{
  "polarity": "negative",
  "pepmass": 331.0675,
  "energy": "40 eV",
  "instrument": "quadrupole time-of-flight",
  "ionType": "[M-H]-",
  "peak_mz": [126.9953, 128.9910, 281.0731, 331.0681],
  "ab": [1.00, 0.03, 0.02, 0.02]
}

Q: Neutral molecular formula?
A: C14H15ClF2N2O3
Q: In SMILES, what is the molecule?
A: O=C1CCCC(CNC(=O)c2ccc(OC(F)F)c(Cl)c2)N1
